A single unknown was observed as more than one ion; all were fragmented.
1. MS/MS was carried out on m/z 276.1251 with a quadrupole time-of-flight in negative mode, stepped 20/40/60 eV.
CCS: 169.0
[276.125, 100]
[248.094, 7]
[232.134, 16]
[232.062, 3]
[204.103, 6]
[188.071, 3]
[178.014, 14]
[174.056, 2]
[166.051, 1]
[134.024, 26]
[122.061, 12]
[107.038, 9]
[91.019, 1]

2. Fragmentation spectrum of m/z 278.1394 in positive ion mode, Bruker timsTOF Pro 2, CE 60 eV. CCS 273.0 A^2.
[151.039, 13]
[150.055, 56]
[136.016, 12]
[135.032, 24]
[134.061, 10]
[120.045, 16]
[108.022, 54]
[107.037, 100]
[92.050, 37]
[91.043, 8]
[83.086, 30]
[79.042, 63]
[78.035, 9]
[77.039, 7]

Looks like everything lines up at 277.1324 from 276.1251 as [M-H]-, 277.1321 from 278.1394 as [M+H]+ neutral.
Question: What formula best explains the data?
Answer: C15H19NO4
Question: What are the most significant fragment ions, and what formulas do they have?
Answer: from the [M-H]- precursor, 232.134 C14H18NO2-; 178.014 C8H4NO4-; 134.024 C7H4NO2-; 122.061 C7H8NO-; 107.038 C6H5NO-
Question: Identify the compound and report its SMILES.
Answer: CCC1(C(=O)Nc2ccc(C(=O)O)c(OC)c2)CCC1
